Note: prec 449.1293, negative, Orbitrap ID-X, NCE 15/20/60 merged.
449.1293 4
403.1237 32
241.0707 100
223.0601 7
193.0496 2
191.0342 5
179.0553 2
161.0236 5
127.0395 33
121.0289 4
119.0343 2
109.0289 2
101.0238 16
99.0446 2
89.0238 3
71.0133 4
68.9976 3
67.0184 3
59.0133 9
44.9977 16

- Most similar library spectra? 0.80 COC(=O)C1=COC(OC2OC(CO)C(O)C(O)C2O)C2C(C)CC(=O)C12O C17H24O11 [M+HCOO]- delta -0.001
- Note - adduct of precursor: [M+HCOO]-
- Elemental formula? C17H24O11
- Characteristic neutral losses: CH2O2 (formic acid from the adduct) to 403.1237
- NP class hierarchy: Terpenoids > Monoterpenoids > Iridoids monoterpenoids
- Predicted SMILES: COC(=O)C1=COC(OC2OC(CO)C(O)C(O)C2O)C2C1C=CC2(O)CO
- Proposed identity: Gardenoside
- Most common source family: Rubiaceae
